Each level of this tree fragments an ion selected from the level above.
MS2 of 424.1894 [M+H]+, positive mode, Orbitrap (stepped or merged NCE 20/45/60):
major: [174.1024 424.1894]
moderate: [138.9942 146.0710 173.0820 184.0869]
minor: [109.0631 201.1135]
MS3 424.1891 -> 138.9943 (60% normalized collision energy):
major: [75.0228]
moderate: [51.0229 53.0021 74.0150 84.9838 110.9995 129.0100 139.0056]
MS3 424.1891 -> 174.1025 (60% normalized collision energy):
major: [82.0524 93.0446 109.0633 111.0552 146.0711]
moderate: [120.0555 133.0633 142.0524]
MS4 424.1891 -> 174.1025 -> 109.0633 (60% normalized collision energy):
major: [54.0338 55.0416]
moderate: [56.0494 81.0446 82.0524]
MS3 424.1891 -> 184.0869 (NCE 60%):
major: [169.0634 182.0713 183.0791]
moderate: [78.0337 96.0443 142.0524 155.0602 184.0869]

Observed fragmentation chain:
C23H27ClN5O+ -(C16H23N5)-> C7H4ClO+
C23H27ClN5O+ -(C13H15ClN2O)-> C10H12N3+
C23H27ClN5O+ -(C12H17ClN2O)-> C11H10N3+
Q: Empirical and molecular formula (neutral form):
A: C23H26ClN5O
Q: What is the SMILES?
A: O=C(c1ccccc1Cl)N1CCC2(CC1)Nc1cccnc1N=C2NC1CCCC1
Q: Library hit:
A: 1-(2-CHLOROBENZOYL)-N-CYCLOPENTYL-1'H-SPIRO[PIPERIDINE-4,2'-PYRIDO[2,3-B]PYRAZIN]-3'-AMINE
